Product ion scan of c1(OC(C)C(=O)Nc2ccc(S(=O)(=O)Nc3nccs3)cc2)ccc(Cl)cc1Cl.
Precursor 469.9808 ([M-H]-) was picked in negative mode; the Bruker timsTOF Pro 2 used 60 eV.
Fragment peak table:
m/z (Th),Height
97.994,6
107.037,4
124.979,4
131.038,8
146.061,13
155.005,3
160.957,100
210.025,4
